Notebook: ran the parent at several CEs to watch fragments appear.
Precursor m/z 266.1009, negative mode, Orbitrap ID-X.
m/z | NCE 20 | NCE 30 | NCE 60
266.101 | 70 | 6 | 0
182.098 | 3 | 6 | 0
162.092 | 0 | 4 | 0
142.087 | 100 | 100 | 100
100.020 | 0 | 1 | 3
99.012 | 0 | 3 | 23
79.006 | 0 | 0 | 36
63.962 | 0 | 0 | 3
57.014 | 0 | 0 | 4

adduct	[M-H]-
fragments	142.087 C7H12NO2-, 79.006 C4HNO-
formula	C11H16F3NO3
smiles	CC1(C(=O)O)CCCN(C(=O)CCC(F)(F)F)C1
